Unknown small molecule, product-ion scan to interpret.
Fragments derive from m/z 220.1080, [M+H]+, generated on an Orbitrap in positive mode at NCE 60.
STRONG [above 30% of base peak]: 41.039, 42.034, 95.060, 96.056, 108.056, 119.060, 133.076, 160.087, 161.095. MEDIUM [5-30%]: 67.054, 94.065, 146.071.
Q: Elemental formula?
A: C11H13N3O2
Q: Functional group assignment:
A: carboxylic acid, pyrazole
Q: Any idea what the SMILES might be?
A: Cc1cc(C(=O)O)c(C)n1-c1cnn(C)c1
